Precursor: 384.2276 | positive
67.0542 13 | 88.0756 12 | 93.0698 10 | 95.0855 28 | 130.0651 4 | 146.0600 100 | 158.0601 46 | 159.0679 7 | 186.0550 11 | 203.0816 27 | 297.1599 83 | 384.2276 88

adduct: [M+H]+
formula: C22H29N3O3
neutral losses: C4H9NO (morpholine) to 297.1599
smiles: O=C(Cn1ccc(=O)c2ccccc21)NCC1(N2CCOCC2)CCCCC1
instrument: Orbitrap ID-X, MSn scans merged into one pseudo-MS2
collision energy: NCE 15/20/30/40/60 merged
